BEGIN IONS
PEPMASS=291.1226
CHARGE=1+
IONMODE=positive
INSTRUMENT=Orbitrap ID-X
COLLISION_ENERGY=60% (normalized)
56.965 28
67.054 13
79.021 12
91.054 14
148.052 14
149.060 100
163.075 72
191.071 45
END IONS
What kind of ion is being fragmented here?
[M+H-H2O]+
PRECURSOR_FORMULA:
C16H19O5+
Deduce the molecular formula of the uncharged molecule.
C16H20O6
Predicted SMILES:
COc1cc(OC)c2c(=O)oc(CC(O)CC(C)O)cc2c1
